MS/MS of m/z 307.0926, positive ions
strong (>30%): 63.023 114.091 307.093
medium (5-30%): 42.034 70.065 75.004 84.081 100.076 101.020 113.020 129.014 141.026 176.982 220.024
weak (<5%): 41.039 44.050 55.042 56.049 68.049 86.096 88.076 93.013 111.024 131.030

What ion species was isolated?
[M+H]+
If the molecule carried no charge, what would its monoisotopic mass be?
306.0850
Which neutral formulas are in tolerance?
C10H11ClN10 (-1.1 ppm), C12H16F2N2O3S (+1.2 ppm), C11H21ClF2O3S (-4.8 ppm); 34 CHNOPSFCl formulas within 5 ppm
Predicted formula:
C12H16F2N2O3S
Formula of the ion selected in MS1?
C12H17F2N2O3S+
Which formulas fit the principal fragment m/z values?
220.024 C8H8F2NO2S+; 176.982 C6H3F2O2S+; 114.091 C6H12NO+; 113.020 C6H3F2+; 100.076 C5H10NO+; 84.081 C5H10N+; 70.065 C4H8N+; 42.034 C2H4N+
Anything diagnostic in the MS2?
100.076 = methylene-morpholinium
Structure, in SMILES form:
O=S(=O)(NCCN1CCOCC1)c1c(F)cccc1F
MS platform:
Orbitrap ID-X, MSn scans merged into one pseudo-MS2
Which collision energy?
stepped or merged NCE 20/40/45/60
